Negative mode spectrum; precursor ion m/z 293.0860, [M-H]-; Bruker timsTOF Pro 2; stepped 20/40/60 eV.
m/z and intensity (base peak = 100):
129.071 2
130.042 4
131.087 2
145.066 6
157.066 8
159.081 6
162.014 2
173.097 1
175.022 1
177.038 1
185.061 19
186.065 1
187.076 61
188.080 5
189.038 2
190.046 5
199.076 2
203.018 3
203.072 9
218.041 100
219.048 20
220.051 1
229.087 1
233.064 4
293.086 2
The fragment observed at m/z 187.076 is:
C12H11O2-
Name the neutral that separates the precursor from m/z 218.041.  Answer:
C3H7O2
Based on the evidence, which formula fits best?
C15H18O4S
Candidate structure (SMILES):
CCc1ccc2c(CSCC(O)CO)cc(=O)oc2c1
